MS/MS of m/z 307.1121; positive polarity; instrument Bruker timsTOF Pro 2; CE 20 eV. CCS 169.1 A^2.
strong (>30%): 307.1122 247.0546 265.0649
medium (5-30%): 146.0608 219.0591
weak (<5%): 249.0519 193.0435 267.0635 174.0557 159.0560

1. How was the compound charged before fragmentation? [M+H]+
2. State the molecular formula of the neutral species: C15H18N2O3S
3. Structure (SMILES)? CCCOC(=O)C(C)Sc1nc2ccccc2c(=O)n1C
4. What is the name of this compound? propyl 2-[(3-methyl-4-oxo-3,4-dihydroquinazolin-2-yl)sulfanyl]propanoate
